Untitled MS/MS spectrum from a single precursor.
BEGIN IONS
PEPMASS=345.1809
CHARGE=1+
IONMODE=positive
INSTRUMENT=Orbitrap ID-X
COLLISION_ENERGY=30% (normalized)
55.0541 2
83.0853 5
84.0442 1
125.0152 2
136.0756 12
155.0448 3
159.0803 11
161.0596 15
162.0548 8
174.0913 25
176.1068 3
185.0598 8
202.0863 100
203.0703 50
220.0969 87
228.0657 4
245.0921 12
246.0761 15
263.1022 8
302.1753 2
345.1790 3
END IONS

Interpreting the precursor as [M+H]+ gives M = 345.1809 - 1.0073, i.e. 344.1736 Da.
Mass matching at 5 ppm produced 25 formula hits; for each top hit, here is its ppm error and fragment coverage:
C19H24N2O4 0.0 ppm, 99%
C10H26FN6O4P -0.3 ppm, 89%
C17H26F2N2OS +0.7 ppm, 64%
C9H22F2N8O4 +1.2 ppm, 91%
C12H24N8O2S -1.9 ppm, 54%
C19H24N2O4 is favoured by the fragmentation data (0.0 ppm; RDBE 9).
Fragment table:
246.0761 C13H12NO4+, loss of C6H13N
220.0969 C12H14NO3+, loss of C7H11NO
203.0703 C12H11O3+, loss of C7H14N2O
202.0863 C12H12NO2+, loss of C7H13NO2
174.0913 C11H12NO+, loss of C8H13NO3
Candidate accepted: COc1ccc(C2NC(=O)NC(C)=C2C(=O)OC2CCCC2C)cc1, C19H24N2O4.
